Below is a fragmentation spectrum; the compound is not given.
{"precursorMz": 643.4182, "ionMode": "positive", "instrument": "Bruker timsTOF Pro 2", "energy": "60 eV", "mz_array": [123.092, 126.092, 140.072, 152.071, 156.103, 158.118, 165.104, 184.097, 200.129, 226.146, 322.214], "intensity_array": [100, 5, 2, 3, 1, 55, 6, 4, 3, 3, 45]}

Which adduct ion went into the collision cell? [2M+H]+. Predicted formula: C17H27N3O3. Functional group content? ester, amide, methoxy, piperidine, pyrazole. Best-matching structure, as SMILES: COC(=O)CC1CCN(C(=O)CC(C)c2c(C)n[nH]c2C)CC1.
